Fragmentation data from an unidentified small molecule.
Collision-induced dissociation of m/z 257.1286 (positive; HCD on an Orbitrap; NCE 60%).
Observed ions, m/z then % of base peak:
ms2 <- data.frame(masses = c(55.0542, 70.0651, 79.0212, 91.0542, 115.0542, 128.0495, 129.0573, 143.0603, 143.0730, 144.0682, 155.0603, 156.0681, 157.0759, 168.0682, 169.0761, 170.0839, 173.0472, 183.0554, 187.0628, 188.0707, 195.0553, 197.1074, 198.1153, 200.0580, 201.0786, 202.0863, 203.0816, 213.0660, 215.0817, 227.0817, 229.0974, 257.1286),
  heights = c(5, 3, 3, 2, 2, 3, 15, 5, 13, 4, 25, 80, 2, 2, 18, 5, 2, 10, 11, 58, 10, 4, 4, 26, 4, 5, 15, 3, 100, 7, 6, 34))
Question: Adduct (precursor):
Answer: [M+H]+
Question: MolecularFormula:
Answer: C15H16N2O2
Question: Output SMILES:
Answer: COC(=O)c1ccc2nccc(N3CCCC3)c2c1
